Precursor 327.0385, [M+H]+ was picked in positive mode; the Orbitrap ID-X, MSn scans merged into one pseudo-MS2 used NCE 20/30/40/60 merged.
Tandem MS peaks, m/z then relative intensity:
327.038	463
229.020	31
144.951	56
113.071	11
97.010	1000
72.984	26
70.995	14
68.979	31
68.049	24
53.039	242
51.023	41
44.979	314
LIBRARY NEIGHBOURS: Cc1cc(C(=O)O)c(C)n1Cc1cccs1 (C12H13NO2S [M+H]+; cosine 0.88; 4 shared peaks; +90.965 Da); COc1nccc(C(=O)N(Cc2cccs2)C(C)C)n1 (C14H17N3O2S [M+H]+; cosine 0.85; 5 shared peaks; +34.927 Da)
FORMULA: C14H15ClN2OS2
FRAGMENTS: 229.020 C9H10ClN2OS+, 144.951 C5H2ClOS+, 97.010 C5H5S+, 53.039 C4H5+, 51.023 C4H3+
GROUPS: amide; tertiary amine; pyrrolidine; thiophene; aryl chloride
SMILES: C1(NC(=O)c2ccc(Cl)s2)CCN(Cc2ccsc2)C1
